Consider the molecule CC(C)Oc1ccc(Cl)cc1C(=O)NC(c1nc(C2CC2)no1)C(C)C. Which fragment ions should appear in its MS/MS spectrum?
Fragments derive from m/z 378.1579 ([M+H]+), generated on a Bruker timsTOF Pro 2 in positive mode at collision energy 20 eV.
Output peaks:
strong (>30%): 154.990 182.130 197.037 336.112
medium (5-30%): 72.082 165.103 179.027 226.064 378.159
